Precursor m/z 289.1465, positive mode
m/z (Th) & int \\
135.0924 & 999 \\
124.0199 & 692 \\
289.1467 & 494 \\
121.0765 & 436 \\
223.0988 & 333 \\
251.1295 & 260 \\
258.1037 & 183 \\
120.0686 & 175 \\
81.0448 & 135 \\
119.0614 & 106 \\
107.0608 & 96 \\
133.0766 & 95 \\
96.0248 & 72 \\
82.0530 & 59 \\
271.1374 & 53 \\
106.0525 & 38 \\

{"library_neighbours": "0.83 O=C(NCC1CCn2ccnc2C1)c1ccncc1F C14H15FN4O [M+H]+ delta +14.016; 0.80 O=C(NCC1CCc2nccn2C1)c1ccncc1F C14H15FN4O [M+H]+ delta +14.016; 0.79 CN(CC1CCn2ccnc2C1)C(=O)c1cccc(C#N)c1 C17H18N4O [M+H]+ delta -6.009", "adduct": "[M+H]+", "candidate_formulas": "C15H17FN4O (+2.0 ppm), C14H22ClFN2O (-4.3 ppm), C9H19F3N4O3 (-5.9 ppm), C10H17F5N4 (+6.5 ppm), C12H23F3O2S (+7.4 ppm); 23 CHNOPSFCl formulas within 10 ppm", "formula": "C15H17FN4O", "fragments": "251.1295 C15H15N4+, 124.0199 C6H3FNO+, 121.0765 C7H9N2+", "rdbe": "9", "smiles": "c1(F)cnccc1C(=O)N(C)CC1CCn2ccnc2C1", "instrument": "Bruker timsTOF Pro 2", "collision_energy": "40 eV", "ccs": "163.4"}
